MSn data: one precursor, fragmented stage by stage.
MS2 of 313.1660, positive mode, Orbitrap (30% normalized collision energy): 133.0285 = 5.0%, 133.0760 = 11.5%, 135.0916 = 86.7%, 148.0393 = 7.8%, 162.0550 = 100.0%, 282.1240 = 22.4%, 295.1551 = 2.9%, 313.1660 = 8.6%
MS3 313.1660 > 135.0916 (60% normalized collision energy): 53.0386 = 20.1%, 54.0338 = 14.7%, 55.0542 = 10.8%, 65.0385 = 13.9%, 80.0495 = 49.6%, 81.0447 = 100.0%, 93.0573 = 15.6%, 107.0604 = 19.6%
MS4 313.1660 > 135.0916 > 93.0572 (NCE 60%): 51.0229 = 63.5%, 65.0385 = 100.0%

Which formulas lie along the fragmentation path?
C17H21N4O2+ -(C9H10N2O2)-> C8H11N2+ -(C2H4N)-> C6H7N+
adduct	[M+H]+
formula	C17H20N4O2
smiles	N1(C(=O)c2cccc(C(=O)NC)c2)CCCCC1c1ccn[nH]1
